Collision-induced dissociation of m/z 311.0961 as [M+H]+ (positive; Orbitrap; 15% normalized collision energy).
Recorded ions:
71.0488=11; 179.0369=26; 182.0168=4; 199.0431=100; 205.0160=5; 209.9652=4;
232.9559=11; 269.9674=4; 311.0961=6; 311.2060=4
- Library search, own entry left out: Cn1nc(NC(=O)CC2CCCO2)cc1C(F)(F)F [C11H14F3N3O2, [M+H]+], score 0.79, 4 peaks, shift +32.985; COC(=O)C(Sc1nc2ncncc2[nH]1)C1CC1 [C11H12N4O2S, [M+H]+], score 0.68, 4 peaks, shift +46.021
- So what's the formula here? C15H16ClFN2O2
- Fragment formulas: 205.0160 C10H6ClN2O+; 199.0431 C9H9ClFN2+; 179.0369 C9H8ClN2+; 71.0488 C4H7O+
- Compound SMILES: Fc1cccc(Cl)c1CCc1noc(CC2CCCO2)n1
